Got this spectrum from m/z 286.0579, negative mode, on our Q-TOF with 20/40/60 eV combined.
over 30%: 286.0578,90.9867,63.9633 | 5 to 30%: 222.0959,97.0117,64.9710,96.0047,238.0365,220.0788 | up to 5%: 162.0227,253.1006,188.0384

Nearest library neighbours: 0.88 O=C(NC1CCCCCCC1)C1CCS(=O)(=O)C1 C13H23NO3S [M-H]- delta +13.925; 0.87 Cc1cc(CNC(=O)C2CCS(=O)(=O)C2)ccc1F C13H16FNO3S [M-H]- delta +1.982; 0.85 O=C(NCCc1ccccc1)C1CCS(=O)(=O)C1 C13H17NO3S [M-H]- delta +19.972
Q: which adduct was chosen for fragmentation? [M-H]-
Formula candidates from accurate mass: C12H17NO3S2 (+0.7 ppm), C12H15ClFN3S (-2.6 ppm), C7H18ClN5OS2 (+3.6 ppm), C8H17NO8S (-8.1 ppm), C15H11ClFN3 (+9.1 ppm); 37 CHNOPSFCl formulas within 10 ppm
Formula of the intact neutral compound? C12H17NO3S2
Which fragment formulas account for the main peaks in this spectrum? 222.0959 C12H16NOS-; 220.0788 C12H14NOS-; 162.0227 C5H8NO3S-; 97.0117 C5H5S-; 96.0047 C5H4S-; 90.9867 C2H3O2S-; 64.9710 HO2S-; 63.9633 O2S-
Please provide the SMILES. CC(Cc1cccs1)NC(=O)C1CCS(=O)(=O)C1
